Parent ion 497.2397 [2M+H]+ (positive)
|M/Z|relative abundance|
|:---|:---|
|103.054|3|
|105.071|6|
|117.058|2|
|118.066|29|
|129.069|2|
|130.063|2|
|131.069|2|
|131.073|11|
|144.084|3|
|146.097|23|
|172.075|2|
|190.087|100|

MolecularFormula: C13H16N2O3. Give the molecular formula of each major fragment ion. 190.087 C11H12NO2+; 146.097 C10H12N+; 118.066 C8H8N+. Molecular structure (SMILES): CC(=O)NC(C)c1cccc(N2CCOC2=O)c1. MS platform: Bruker timsTOF Pro 2. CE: 60 eV. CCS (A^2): 209.0.
